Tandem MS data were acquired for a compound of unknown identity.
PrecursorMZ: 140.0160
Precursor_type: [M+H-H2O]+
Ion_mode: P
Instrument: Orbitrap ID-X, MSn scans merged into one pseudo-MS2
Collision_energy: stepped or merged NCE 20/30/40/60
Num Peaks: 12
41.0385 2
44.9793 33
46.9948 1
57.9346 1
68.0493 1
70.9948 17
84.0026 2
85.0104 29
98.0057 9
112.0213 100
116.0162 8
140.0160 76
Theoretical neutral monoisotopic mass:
157.0197
Molecular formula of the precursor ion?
C6H6NOS+
Main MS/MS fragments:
112.0213 C5H6NS+; 98.0057 C4H4NS+
Fragment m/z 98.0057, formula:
C4H4NS+
Neutral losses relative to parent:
CO (carbon monoxide) to 112.0213
What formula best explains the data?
C6H7NO2S
Calc. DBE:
4
Substructures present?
carboxylic acid, thiazole
Please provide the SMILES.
O=C(O)CCc1cscn1
